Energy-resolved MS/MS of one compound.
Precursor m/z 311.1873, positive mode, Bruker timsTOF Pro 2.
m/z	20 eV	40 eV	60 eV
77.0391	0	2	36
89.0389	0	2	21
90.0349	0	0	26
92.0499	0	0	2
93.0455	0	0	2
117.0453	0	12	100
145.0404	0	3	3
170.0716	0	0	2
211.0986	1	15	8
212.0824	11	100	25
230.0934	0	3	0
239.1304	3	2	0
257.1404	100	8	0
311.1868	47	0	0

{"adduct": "[M+H]+", "formula": "C18H22N4O", "smiles": "CCN(CC1CC1)C(=O)c1nc(C2CC2)n(-c2ccccc2)n1"}
